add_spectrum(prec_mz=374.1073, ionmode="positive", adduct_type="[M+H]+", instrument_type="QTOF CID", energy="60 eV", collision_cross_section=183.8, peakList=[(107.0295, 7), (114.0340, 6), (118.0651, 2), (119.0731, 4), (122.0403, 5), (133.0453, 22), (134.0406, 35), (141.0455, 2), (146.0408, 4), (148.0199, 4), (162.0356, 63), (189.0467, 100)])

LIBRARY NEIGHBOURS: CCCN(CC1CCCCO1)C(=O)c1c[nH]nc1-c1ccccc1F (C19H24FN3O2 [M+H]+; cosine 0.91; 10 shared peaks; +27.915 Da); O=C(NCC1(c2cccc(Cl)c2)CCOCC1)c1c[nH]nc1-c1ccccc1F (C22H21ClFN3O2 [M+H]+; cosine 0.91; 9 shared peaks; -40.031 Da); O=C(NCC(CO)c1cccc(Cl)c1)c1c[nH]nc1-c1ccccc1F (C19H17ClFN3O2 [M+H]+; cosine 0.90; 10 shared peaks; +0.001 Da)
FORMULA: C19H17ClFN3O2
PRECURSOR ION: C19H18ClFN3O2+
FRAGMENTS: 146.0408 C9H5FN+; 119.0731 C8H9N+; 114.0340 C8H4N+
SMILES: COC(CNC(=O)c1c[nH]nc1-c1ccccc1F)c1cccc(Cl)c1
